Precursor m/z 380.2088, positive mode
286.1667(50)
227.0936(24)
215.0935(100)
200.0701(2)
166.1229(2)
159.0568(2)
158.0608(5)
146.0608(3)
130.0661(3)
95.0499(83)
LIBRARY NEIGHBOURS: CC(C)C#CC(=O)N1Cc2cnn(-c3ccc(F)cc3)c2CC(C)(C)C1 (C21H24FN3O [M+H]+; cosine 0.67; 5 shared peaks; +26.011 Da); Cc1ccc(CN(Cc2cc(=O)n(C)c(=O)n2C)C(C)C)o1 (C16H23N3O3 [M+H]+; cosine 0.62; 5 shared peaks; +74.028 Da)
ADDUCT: [M+H]+
FORMULA: C21H25N5O2
FRAGMENTS: 286.1667 C15H20N5O+; 215.0935 C11H11N4O+; 95.0499 C6H7O+
SMILES: Cc1ccc2c(c1)c(=O)n(C)c1nnc(CN(Cc3ccc(C)o3)C(C)C)n21
INSTRUMENT: Bruker timsTOF Pro 2
COLLISION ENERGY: stepped 20/40/60 eV
CCS: 191.2
